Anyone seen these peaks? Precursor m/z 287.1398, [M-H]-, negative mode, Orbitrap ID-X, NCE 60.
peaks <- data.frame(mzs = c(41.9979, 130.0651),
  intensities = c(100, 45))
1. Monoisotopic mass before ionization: 288.1474
2. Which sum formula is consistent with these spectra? C16H20N2O3
3. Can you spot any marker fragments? 41.9979 = cyanate
4. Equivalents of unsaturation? 8
5. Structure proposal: O=C(O)C(NC(=O)c1ccc2ccn(C)c2c1)C(C)CC
